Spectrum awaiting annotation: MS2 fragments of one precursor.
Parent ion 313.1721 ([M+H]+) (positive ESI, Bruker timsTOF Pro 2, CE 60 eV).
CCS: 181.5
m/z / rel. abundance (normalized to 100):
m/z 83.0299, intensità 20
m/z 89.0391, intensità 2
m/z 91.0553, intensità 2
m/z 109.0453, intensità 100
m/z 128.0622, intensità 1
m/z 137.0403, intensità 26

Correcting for [M+H]+, the parent compound comes out at 313.1721 - 1.0073 = 312.1648 Da.
Of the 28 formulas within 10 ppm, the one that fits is C19H21FN2O (+3.3 ppm, RDBE 10).
Can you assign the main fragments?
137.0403 C8H6FO+, loss of C11H16N2
109.0453 C7H6F+, loss of C12H16N2O; fluorobenzyl
Cleaved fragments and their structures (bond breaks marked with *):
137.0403 *C(=O)c1ccc(F)c(C)c1
109.0453 *c1ccc(F)c(C)c1
Output: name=1-[(3R,4R)-1-(4-fluoro-3-methylbenzoyl)-4-phenylpyrrolidin-3-yl]methanamine; formula=C19H21FN2O; smiles=c1cccc(C2CN(C(=O)c3ccc(F)c(C)c3)CC2CN)c1
